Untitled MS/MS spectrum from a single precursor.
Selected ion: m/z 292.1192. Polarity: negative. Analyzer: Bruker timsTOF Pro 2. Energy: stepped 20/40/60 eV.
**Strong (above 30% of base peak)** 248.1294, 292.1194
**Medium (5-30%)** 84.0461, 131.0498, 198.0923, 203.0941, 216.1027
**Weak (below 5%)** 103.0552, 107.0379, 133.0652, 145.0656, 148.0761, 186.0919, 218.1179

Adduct [M-H]- -> M = 292.1192 + 1.0073 = 293.1265 Da
Candidates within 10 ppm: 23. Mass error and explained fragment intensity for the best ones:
C15H19NO5 +0.5 ppm, 100%
C9H20N5O4P +4.0 ppm, 100%
C11H15N7O3 +9.7 ppm, 100%
Fragment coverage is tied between C15H19NO5 and C11H15N7O3; the assignment is C15H19NO5 (+0.5 ppm, RDBE 7).
Key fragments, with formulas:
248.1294 C14H18NO3-, loss of carbon dioxide (CO2)
216.1027 C13H14NO2-, loss of C2H4O3
198.0923 C13H12NO-, loss of C2H6O4
186.0919 C12H12NO-, loss of C3H6O4
131.0498 C9H7O-, loss of C6H11NO4
84.0461 C4H6NO-, loss of C11H12O4
Pretty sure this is COC1COCC1NC(=O)CCc1ccc(C(=O)O)cc1 - formula checks out as C15H19NO5.
Stereo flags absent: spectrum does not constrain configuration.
